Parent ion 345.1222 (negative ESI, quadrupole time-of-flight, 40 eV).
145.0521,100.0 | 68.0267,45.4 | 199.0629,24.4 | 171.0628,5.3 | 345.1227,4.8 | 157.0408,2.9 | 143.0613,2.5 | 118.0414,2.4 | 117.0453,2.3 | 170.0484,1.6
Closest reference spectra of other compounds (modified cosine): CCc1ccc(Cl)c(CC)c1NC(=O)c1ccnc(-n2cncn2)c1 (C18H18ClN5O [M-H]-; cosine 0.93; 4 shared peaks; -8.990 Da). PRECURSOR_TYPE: [M-H]-. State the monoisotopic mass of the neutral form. 346.1291. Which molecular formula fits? C17H14N8O. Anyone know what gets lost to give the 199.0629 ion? C7H6N4. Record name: N-[3-(4-methyl-4H-1,2,4-triazol-3-yl)phenyl]-2-(1H-1,2,4-triazol-1-yl)pyridine-4-carboxamide. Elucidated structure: Cn1cnnc1-c1cccc(NC(=O)c2ccnc(-n3cncn3)c2)c1.
